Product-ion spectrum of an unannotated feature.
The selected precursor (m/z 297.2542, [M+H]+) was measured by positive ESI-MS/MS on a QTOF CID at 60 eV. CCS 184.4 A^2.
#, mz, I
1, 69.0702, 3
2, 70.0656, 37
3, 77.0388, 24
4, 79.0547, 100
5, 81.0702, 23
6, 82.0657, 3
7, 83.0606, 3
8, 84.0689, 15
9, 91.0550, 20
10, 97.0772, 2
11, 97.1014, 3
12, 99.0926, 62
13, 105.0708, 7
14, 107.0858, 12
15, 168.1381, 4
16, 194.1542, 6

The [M+H]+ assignment implies a neutral mass of 297.2542 - 1.0073 = 296.2469 Da.
Note: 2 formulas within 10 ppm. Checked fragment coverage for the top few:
C17H32N2O2 +1.8 ppm, 84%
C10H29FN8O +7.0 ppm, 10%
Going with C17H32N2O2 here - most fragments fit it, +1.8 ppm off, RDBE 3.
Main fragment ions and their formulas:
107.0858 C8H11+, loss of C9H22N2O2
105.0708 C8H9+, loss of C9H24N2O2
99.0926 C5H11N2+, loss of C12H22O2
91.0550 C7H7+, loss of C10H26N2O2
84.0689 C4H8N2+, loss of C13H25O2
81.0702 C6H9+, loss of C11H24N2O2
79.0547 C6H7+, loss of C11H26N2O2
77.0388 C6H5+, loss of C11H28N2O2
70.0656 C4H8N+, loss of C13H25NO2
Which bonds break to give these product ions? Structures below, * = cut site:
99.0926 *CN1CCN(*)CC1
84.0689 *N1CCN(*)CC1
81.0702 *CC1CCCC1
Formula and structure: C17H32N2O2; CC(C)(O)CCN1CCN(C(=O)CCC2CCCC2)CC1
